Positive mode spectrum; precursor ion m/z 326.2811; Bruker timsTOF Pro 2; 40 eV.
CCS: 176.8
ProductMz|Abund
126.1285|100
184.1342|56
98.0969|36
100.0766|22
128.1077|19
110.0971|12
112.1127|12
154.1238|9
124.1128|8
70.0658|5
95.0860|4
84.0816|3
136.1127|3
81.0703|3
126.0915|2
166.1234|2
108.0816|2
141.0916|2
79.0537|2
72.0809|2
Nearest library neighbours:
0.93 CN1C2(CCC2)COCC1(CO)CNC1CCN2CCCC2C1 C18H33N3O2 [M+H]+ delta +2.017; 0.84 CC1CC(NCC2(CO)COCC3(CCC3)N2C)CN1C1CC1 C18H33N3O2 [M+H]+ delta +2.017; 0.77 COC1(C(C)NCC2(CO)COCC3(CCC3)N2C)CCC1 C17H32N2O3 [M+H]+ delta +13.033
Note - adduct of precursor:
[M+H]+
What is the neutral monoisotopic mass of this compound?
325.2729
Molecular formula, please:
C18H35N3O2
Give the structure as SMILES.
CC(NCC1(CO)COCC2(CCC2)N1C)C1CCN(C)CC1
State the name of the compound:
[5-methyl-6-({[1-(1-methylpiperidin-4-yl)ethyl]amino}methyl)-8-oxa-5-azaspiro[3.5]nonan-6-yl]methanol
